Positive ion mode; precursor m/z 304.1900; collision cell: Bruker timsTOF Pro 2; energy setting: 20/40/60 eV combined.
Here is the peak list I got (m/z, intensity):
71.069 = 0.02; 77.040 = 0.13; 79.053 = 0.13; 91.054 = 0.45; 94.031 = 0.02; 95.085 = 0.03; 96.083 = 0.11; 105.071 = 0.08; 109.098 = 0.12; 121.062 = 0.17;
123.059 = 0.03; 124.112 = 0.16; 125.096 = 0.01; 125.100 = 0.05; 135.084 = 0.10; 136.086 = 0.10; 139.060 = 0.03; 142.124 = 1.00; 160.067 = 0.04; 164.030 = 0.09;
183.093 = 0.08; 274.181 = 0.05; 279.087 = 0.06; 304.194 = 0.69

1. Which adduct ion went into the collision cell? [M+H]+
2. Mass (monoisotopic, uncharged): 303.1834
3. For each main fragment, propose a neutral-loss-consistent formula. 142.124 C8H16NO+; 124.112 C8H14N+; 91.054 C7H7+
4. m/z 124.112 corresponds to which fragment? C8H14N+
5. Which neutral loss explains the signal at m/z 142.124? C10H10O2
6. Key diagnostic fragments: 91.054 = benzyl/tropylium; 77.040 = phenyl
7. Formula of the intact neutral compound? C18H25NO3
8. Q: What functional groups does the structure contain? amide; methoxy; benzene ring; pyrrolidine
9. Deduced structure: COc1ccccc1CCC(=O)N1CCCC1C1CCCO1
